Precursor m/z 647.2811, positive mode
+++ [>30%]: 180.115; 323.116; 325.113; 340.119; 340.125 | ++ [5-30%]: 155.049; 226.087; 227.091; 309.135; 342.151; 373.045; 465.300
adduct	[2M+Na]+
formula	C18H20N2O3
precursor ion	C36H40N4NaO6+
fragments	226.087 C14H12NO2+, 155.049 C11H7O+
name	N-[1-(morpholin-4-yl)-1-oxopropan-2-yl]naphthalene-1-carboxamide
smiles	CC(NC(=O)c1cccc2ccccc12)C(=O)N1CCOCC1
instrument	Bruker timsTOF Pro 2
collision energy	40 eV
ccs	238.9
